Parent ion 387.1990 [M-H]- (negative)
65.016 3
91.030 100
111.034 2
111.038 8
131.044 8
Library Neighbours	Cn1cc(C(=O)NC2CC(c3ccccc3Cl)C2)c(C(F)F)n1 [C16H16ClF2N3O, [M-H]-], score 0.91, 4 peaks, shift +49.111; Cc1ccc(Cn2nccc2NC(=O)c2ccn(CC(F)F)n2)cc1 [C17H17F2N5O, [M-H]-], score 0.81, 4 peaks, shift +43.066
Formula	C21H26F2N4O
Smiles	Cn1cc(C(=O)NCC2CN(Cc3ccccc3)CC23CCC3)c(C(F)F)n1
Name	N-({6-benzyl-6-azaspiro[3.4]octan-8-yl}methyl)-3-(difluoromethyl)-1-methyl-1H-pyrazole-4-carboxamide
Instrument	Bruker timsTOF Pro 2
Collision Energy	60 eV
Ccs	200.5
